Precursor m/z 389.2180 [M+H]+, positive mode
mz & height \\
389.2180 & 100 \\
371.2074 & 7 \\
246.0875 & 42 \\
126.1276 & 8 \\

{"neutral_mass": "388.2111", "candidate_formulas": "C20H36O3S2 (+0.4 ppm), C18H36ClF2O2P (-0.6 ppm), C20H28N4O4 (-0.9 ppm); 35 CHNOPSFCl formulas within 5 ppm", "formula": "C20H28N4O4", "fragments": "371.2074 C20H27N4O3+, 246.0875 C12H12N3O3+, 126.1276 C8H16N+", "smiles": "O=C(NCC1(O)CCCCCC1)Nc1ccc2nc(N3CCOCC3)oc2c1", "name": "1-[(1-hydroxycycloheptyl)methyl]-3-[2-(morpholin-4-yl)-1,3-benzoxazol-6-yl]urea", "instrument": "Orbitrap ID-X", "collision_energy": "NCE 20"}
